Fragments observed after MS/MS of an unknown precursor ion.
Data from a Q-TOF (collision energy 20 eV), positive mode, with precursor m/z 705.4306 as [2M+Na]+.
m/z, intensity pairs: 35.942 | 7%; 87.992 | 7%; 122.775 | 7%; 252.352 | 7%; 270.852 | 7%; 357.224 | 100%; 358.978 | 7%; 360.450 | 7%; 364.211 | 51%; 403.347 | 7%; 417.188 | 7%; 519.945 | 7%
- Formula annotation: C19H27N5O
- SMILES: CCn1cc(CNc2cccc(CN3CCN(C(C)=O)CC3)c2)cn1
